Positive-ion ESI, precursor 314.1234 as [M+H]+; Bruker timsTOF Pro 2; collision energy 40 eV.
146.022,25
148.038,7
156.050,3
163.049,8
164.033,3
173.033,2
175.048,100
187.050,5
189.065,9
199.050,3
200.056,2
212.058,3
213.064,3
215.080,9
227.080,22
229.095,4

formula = C13H14F3N5O
fragments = 227.080 C11H10F3N2+; 215.080 C10H10F3N2+; 189.065 C8H8F3N2+; 175.048 C7H6F3N2+; 146.022 C6H3F3N+
rdbe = 8
smiles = OC1(Cn2ccnn2)CCN(c2ccc(C(F)(F)F)cn2)C1
